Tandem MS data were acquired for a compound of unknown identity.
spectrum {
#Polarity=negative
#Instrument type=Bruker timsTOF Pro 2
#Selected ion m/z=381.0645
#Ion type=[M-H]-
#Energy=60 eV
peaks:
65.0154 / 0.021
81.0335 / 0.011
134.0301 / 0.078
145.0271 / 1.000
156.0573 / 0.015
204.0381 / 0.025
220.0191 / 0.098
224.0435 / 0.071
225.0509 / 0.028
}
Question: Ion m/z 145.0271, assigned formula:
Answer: C7H4F3-
Question: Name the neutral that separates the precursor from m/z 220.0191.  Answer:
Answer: C7H6F3N
Question: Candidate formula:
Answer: C16H13F3N4O2S
Question: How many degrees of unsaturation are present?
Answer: 11
Question: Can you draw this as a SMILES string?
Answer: O=S(=O)(Nc1ccn(Cc2ccccn2)n1)c1ccccc1C(F)(F)F
